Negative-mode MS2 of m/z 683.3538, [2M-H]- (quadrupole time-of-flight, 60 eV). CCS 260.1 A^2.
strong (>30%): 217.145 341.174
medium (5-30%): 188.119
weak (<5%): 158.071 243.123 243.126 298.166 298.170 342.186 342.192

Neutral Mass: 342.1804
Formula: C17H22N6O2
Fragments: 341.174 C17H21N6O2-; 217.145 C12H17N4-; 188.119 C11H14N3-
Smiles: Cn1c(C(=O)N2CC(c3nc(C4CC4)n[nH]3)C(C3CC3)C2)c[nH]c1=O
